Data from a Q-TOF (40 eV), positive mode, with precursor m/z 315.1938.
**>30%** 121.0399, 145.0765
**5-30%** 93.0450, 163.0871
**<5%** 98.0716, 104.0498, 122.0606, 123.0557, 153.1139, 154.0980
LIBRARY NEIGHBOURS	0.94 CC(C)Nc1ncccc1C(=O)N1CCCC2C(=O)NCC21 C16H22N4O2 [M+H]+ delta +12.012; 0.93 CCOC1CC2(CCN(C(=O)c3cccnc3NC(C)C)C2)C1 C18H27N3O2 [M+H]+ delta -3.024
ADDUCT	[M+H]+
FORMULA	C16H22N6O
RDBE	9
SMILES	Cc1nc(C)n(C2CN(C(=O)c3cccnc3NC(C)C)C2)n1
